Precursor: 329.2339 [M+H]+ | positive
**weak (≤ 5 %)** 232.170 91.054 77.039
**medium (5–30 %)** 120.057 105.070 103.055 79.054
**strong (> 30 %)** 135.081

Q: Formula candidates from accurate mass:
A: C19H28N4O (+1.0 ppm), C19H36S2 (+2.4 ppm), C16H32N4OS (-9.3 ppm), C11H29FN6O4 (+9.7 ppm); 15 CHNOPSFCl formulas within 10 ppm
Q: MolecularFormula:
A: C19H28N4O
Q: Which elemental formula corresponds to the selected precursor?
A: C19H29N4O+
Q: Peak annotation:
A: 135.081 C9H11O+, 120.057 C6H6N3+, 105.070 C8H9+
Q: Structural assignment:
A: COc1ccc(CCN2CCCC(Cn3nc(C)nc3C)C2)cc1
Q: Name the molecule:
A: 3-[(3,5-dimethyl-1H-1,2,4-triazol-1-yl)methyl]-1-[2-(4-methoxyphenyl)ethyl]piperidine
Q: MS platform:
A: Bruker timsTOF Pro 2
Q: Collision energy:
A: 40 eV
Q: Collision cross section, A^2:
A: 180.1
